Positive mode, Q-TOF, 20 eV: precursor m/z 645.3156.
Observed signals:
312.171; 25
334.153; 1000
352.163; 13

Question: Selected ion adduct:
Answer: [2M+Na]+
Question: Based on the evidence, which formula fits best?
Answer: C18H21N3O2
Question: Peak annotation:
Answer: 334.153 C18H21N3NaO2+
